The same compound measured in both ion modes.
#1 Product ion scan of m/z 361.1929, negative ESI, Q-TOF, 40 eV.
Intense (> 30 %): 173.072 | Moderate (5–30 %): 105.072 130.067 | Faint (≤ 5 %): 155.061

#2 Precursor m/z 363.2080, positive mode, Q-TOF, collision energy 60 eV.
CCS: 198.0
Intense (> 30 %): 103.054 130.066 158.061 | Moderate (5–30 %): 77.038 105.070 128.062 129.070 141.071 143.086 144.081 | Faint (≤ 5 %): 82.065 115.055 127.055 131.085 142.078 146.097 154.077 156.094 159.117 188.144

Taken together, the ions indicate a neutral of 362.2002 from 361.1929 as [M-H]-; 362.2007 from 363.2080 as [M+H]+.
So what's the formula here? C23H26N2O2. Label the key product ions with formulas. from the [M-H]- precursor, 173.072 C10H9N2O-; 155.061 C10H7N2-; 130.067 C9H8N-; 105.072 C8H9-. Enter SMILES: C1CC(O)(Cc2cccc(C)c2)CCN1C(=O)c1cc2ccc(C)cc2[nH]1. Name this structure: 1-(6-methyl-1H-indole-2-carbonyl)-4-[(3-methylphenyl)methyl]piperidin-4-ol.
